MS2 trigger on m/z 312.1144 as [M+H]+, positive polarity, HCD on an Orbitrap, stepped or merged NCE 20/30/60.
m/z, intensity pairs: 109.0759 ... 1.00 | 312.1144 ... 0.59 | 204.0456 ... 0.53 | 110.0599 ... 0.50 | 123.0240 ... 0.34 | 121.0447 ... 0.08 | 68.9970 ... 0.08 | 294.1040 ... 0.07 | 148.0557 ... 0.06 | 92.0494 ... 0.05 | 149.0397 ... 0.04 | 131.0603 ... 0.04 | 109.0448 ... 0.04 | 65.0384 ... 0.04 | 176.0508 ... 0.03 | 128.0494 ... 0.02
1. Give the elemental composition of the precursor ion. C17H15FN3O2+
2. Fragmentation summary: 294.1040 C17H13FN3O+, 204.0456 C11H7FNO2+, 148.0557 C9H7FN+, 109.0759 C6H9N2+, 92.0494 C6H6N+
3. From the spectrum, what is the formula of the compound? C17H14FN3O2
4. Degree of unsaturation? 12
5. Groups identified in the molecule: amide, benzene ring, pyridine, aryl fluoride
6. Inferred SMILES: c1cccnc1CNC(=O)Cc1cc(-c2ccccc2F)on1
